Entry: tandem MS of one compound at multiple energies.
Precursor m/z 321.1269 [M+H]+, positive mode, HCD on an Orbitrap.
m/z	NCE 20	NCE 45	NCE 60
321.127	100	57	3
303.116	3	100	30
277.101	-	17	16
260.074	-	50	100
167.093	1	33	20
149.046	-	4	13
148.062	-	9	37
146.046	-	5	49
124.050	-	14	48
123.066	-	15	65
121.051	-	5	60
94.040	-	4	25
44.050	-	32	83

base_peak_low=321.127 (C14H15F2N6O+); base_peak_high=260.074 (C12H8F2N5+)
FRAGMENTS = 303.116 C14H13F2N6+; 277.101 C12H11F2N6+; 260.074 C12H8F2N5+; 148.062 C6H6N5+; 146.046 C6H4N5+; 44.050 C2H6N+
FORMULA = C14H14F2N6O
SMILES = Cn1ncc2c(NCCO)nc(Nc3ccc(F)c(F)c3)nc21
